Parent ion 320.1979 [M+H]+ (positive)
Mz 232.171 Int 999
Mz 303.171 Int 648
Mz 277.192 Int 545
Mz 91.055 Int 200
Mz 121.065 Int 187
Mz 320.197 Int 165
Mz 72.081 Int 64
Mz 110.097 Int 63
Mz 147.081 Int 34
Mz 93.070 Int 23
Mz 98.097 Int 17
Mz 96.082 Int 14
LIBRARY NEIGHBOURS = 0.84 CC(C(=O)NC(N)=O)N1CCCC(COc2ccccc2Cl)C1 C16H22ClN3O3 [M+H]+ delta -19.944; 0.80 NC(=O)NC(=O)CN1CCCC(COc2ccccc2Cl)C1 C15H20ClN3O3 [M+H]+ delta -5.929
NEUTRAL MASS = 319.1896
CANDIDATE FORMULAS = C14H26FN3O4 (-0.3 ppm), C17H25N3O3 (+3.2 ppm), C15H27F2N3S (+3.9 ppm), C17H25F4N (-5.3 ppm), C12H26ClN7O (+5.9 ppm); 17 CHNOPSFCl formulas within 10 ppm
FORMULA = C17H25N3O3
FRAGMENTS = 303.171 C17H23N2O3+; 277.192 C16H25N2O2+; 232.171 C15H22NO+; 121.065 C8H9O+; 91.055 C7H7+
RDBE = 7
SMILES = COc1ccccc1CC1CCCN(C(C)C(=O)NC(N)=O)C1
INSTRUMENT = Bruker timsTOF Pro 2
COLLISION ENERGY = 20/40/60 eV combined
